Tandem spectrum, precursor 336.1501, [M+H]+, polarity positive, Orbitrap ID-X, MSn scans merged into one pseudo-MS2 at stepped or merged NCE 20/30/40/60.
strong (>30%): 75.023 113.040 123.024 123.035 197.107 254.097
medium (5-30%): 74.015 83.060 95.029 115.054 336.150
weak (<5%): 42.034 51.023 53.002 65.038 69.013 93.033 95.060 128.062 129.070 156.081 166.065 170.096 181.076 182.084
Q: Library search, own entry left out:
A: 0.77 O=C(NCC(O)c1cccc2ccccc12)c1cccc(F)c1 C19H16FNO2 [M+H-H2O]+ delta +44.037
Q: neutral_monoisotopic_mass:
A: 335.1434
Q: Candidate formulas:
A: C10H16F3N9O (-0.5 ppm), C20H18FN3O (-1.7 ppm), C10H24F2N3O5P (+2.0 ppm), C9H23F2N5O4S (-3.2 ppm), C11H21N5O7 (-3.8 ppm); 22 CHNOPSFCl formulas within 5 ppm
Q: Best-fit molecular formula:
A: C20H18FN3O
Q: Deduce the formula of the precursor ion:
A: C20H19FN3O+
Q: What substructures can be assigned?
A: amide, benzene ring, pyrazole, aryl fluoride
Q: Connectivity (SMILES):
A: n1cc(C2CN(C(=O)c3ccccc3F)Cc3ccccc32)cn1C
